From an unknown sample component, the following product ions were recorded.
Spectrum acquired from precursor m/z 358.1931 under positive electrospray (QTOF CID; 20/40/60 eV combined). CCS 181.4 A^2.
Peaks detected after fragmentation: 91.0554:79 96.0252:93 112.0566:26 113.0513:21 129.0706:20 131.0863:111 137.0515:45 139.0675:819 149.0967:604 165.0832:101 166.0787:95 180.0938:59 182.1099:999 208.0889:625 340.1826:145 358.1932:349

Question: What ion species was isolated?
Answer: [M+H]+
Question: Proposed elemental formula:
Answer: C20H24FN3O2
Question: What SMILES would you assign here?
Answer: CC(c1ccccc1)C(C)(O)C(=O)N1CCN(c2ccc(F)cn2)CC1
